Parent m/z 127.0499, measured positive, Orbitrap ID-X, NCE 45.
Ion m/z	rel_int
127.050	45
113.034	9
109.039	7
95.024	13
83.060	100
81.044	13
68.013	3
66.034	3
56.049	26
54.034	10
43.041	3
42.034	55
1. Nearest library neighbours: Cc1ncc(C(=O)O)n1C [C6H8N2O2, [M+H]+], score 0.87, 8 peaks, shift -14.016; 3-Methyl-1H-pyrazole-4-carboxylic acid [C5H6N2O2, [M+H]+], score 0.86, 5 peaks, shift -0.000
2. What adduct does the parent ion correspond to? [M+H]+
3. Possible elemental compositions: C5H6N2O2 (-2.4 ppm)
4. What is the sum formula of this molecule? C5H6N2O2
5. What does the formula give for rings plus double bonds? 4
6. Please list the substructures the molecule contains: carboxylic acid, imidazole
7. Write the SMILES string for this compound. C(=O)(O)c1cncn1C
